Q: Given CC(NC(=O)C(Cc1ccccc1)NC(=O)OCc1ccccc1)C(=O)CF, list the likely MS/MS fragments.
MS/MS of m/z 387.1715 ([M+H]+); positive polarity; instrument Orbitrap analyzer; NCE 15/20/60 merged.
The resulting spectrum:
mass:65.0384, ab:22
mass:91.0540, ab:1000, ion:C7H7+
mass:210.1279, ab:345, ion:C15H16N+
mass:343.1822, ab:74, ion:C20H24FN2O2+
